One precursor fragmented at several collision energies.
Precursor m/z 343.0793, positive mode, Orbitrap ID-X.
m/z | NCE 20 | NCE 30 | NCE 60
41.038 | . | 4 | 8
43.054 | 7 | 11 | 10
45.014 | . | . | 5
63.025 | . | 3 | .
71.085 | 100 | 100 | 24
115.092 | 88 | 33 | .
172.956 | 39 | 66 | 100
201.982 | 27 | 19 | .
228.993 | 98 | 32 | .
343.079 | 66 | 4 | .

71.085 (C5H11+) dominates at low energy and 172.956 (C7H3Cl2O+) at high energy.
Question: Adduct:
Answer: [M+H-H2O]+
Question: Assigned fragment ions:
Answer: 228.993 C9H7Cl2N2O+; 201.982 C8H6Cl2NO+; 172.956 C7H3Cl2O+; 115.092 C5H12BO2+; 71.085 C5H11+; 43.054 C3H7+
Question: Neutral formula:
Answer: C14H19BCl2N2O4
Question: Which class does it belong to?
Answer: Benzenoids > Benzene and substituted derivatives > Benzoic acids and derivatives
Question: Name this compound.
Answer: Ixazomib
Question: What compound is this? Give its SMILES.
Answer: OB(O)C(CC(C)C)NC(=O)CNC(=O)c1cc(Cl)ccc1Cl
